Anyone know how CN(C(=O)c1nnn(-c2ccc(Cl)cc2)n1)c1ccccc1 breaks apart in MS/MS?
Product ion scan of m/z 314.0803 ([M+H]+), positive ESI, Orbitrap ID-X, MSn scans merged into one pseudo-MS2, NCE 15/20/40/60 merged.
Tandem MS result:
strong (>30%): 72.9838 75.0228 [C6H3+] 98.9994 126.0103 129.0100 131.0602 139.0056 159.0551 243.0557 258.0791
medium (5-30%): 90.0336 [C6H4N+] 104.0492 [C7H6N+] 116.0368 127.0181 144.0315 147.0675
